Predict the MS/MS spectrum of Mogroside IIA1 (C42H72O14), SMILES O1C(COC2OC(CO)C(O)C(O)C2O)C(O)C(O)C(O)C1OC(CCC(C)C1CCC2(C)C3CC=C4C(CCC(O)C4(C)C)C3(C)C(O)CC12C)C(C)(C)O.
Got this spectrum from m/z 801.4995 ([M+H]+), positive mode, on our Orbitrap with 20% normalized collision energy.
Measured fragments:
85.0282	20
127.0387	9
127.1116	9
145.0494	33
163.0599	24
187.1480	8
189.1637	10
207.1744	11
405.3513	24
423.3615	100
441.3722	60
459.3824	12
